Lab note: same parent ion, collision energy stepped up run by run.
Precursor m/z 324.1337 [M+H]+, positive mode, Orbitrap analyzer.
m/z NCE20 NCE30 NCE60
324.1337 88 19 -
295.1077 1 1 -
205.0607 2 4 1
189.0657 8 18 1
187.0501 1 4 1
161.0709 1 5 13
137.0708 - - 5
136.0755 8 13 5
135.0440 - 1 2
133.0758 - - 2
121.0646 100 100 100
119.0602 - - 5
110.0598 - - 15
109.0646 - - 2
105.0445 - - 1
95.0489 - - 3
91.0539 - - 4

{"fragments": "189.0657 C10H9N2O2+, 161.0709 C9H9N2O+, 136.0755 C8H10NO+, 121.0646 C8H9O+", "formula": "C18H17N3O3", "smiles": "COc1ccc(CNC(=O)c2cnc3ccc(C)cn3c2=O)cc1"}
